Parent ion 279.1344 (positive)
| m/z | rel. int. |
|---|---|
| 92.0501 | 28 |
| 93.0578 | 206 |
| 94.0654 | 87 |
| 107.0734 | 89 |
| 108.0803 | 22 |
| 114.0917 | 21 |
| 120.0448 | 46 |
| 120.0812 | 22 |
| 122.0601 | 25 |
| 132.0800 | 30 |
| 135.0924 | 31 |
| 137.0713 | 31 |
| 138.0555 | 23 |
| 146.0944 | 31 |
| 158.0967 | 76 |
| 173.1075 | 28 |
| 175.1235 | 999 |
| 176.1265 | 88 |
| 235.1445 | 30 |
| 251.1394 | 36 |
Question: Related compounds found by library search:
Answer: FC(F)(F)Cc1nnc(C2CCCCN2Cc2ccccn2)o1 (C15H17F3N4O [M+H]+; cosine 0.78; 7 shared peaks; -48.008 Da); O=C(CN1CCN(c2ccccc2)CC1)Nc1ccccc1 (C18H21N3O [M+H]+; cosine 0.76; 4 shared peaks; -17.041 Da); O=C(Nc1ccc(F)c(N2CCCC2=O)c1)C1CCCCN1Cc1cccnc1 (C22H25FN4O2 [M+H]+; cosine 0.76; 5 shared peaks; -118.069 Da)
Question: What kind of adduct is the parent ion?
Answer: [M+H]+
Question: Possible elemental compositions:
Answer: C14H18N2O4 (+1.7 ppm), C17H17F3 (-4.0 ppm), C15H19FN2S (+6.6 ppm); 19 CHNOPSFCl formulas within 10 ppm
Question: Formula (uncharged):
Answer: C14H18N2O4
Question: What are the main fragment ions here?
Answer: 251.1394 C13H19N2O3+; 175.1235 C11H15N2+; 137.0713 C7H9N2O+; 135.0924 C8H11N2+; 120.0448 C7H6NO+; 94.0654 C6H8N+; 93.0578 C6H7N+
Question: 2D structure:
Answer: COCC1(C(=O)O)CCCN1C(=O)c1ccnc(C)c1
Question: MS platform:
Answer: Bruker timsTOF Pro 2
Question: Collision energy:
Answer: 40 eV
Question: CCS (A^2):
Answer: 166.3
